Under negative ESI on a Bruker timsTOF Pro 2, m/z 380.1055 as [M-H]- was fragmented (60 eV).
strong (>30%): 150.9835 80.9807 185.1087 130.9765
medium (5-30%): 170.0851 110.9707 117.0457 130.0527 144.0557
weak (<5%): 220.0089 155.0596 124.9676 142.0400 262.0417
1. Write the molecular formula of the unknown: C18H18F3N3OS
2. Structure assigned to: N-[1-(1H-1,3-benzodiazol-2-yl)-2-methylbutyl]-4-(trifluoromethyl)thiophene-3-carboxamide
3. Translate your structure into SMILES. CCC(C)C(NC(=O)c1cscc1C(F)(F)F)c1nc2ccccc2[nH]1
